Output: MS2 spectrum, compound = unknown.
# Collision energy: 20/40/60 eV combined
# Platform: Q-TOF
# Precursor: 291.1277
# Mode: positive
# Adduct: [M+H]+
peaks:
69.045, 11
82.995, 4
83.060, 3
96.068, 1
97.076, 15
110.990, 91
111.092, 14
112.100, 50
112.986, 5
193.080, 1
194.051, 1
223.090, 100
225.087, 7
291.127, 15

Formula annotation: C14H18N4OS. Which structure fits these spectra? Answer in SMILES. [nH]1ccnc1C1CN(C(=O)c2cccs2)CCN1CC.
